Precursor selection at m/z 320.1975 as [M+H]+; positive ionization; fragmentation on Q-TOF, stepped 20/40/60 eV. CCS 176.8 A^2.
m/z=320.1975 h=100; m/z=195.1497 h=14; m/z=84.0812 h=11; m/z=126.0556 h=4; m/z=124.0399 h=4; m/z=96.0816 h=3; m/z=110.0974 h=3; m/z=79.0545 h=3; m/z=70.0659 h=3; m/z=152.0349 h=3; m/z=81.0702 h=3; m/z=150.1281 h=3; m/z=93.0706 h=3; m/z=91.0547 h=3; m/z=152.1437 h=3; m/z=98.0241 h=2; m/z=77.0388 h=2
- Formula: C17H25N3O3
- Can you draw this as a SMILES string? O=C(c1noc2c1COCC2)N1CCCC(C2CCCCN2)C1
